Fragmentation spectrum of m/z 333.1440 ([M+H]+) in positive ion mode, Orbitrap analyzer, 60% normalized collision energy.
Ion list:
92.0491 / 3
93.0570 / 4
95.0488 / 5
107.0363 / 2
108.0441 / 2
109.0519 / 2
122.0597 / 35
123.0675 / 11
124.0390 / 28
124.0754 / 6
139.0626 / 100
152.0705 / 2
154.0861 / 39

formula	C17H20N2O5
smiles	COc1ccc(NC(=O)Nc2ccc(OC)cc2OC)c(OC)c1
name	1,3-bis(2,4-dimethoxyphenyl)urea
